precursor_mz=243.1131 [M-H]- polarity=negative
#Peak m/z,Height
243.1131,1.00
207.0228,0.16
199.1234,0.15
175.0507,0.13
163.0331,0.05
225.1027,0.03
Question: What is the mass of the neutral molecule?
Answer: 244.1212
Question: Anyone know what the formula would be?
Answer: C14H16N2O2
Question: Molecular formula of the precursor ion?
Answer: C14H15N2O2-
Question: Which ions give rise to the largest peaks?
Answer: 199.1234 C13H15N2-
Question: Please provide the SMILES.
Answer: O=C(O)C1CCCCC1c1nc2ccccc2[nH]1
Question: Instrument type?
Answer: Orbitrap ID-X
Question: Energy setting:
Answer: NCE 20%
